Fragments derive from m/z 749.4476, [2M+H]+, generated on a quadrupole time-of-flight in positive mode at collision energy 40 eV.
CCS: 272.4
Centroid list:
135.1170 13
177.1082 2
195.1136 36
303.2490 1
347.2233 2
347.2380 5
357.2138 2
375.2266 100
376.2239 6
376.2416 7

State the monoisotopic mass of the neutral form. 374.2206. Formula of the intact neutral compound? C21H30N2O4. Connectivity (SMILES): C1C2CC3CC1CC(C(=O)N1CCN(C(=O)C4(C(=O)O)CCC4)CC1)(C3)C2.
